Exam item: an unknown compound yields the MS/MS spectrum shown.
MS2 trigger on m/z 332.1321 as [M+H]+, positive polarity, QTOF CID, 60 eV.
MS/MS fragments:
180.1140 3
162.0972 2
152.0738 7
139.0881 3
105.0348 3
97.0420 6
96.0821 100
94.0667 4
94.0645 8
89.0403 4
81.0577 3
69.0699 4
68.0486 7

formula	C13H16F3N5O2
smiles	Cc1nc(CN2CCCCC2c2nnc(CC(F)(F)F)o2)no1
name	1-[(5-methyl-1,2,4-oxadiazol-3-yl)methyl]-2-[5-(2,2,2-trifluoroethyl)-1,3,4-oxadiazol-2-yl]piperidine
